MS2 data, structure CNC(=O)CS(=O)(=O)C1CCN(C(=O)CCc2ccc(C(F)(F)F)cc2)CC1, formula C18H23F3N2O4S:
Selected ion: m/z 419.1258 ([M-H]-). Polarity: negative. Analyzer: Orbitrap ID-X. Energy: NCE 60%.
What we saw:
#1 [63.9622, 52] O2S-
#2 [64.9700, 8] HO2S-
#3 [72.0453, 100] C3H6NO-
#4 [78.9858, 71] CH3O2S-
#5 [93.9967, 83] CH4NO2S-
#6 [134.9997, 3] C3H5NO3S-
#7 [136.0074, 17] C3H6NO3S-
